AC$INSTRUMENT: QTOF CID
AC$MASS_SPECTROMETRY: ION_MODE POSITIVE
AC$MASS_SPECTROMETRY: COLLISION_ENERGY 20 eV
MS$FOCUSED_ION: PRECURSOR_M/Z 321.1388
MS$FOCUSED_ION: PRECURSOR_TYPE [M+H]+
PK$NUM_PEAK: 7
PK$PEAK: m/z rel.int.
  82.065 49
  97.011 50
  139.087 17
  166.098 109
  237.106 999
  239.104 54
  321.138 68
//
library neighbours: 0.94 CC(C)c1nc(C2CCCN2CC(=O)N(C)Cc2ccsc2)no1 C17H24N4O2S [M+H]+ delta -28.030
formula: C15H20N4O2S
fragments: 237.106 C12H17N2OS+, 166.098 C8H12N3O+, 97.011 C5H5S+, 82.065 C5H8N+
smiles: Cc1nc(C2CCCN2CC(=O)N(C)Cc2ccsc2)no1
